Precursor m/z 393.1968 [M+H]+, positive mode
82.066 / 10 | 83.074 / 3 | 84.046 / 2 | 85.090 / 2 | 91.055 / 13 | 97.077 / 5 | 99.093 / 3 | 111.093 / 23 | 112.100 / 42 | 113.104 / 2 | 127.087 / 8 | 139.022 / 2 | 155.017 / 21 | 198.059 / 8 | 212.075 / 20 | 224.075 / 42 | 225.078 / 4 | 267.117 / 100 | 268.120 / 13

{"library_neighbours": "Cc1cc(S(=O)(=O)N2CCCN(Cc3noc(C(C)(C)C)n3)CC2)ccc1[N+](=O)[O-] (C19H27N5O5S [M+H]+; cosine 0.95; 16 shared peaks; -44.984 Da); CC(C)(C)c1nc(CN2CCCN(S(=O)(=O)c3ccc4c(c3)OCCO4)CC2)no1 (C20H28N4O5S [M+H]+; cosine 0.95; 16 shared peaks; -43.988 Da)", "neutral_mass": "392.1882", "formula": "C19H28N4O3S", "precursor_ion": "C19H29N4O3S+", "fragments": "267.117 C13H19N2O2S+; 224.075 C11H14NO2S+; 212.075 C10H14NO2S+; 155.017 C7H7O2S+; 112.100 C6H12N2+; 111.093 C6H11N2+; 91.055 C7H7+; 82.066 C5H8N+", "smiles": "Cc1ccc(S(=O)(=O)N2CCCN(Cc3noc(C(C)(C)C)n3)CC2)cc1", "instrument": "Bruker timsTOF Pro 2", "collision_energy": "40 eV", "ccs": "197.5"}
